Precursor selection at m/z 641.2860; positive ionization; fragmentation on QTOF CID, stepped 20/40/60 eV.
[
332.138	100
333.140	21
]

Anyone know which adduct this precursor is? [2M+Na]+. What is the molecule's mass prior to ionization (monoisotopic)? 309.1477. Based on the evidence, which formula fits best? C18H19N3O2.
